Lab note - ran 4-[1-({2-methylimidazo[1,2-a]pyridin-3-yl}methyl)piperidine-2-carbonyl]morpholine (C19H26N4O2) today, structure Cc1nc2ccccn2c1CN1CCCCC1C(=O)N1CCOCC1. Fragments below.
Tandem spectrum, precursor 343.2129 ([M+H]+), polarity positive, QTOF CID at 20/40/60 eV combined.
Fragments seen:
big peaks [above 30% of base peak]: m/z 100.076 [C5H10NO+] 145.077 [C9H9N2+] 343.214 [C19H27N4O2+]
mid-size peaks [5-30%]: m/z 133.077 [C8H9N2+]
small peaks [below 5%]: m/z 211.145 [C11H19N2O2+]
CCS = 185.0
